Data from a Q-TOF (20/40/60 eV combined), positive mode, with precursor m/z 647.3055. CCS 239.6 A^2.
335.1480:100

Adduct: [2M+Na]+
Formula: C17H20N4O2
Fragments: 335.1480 C17H20N4NaO2+
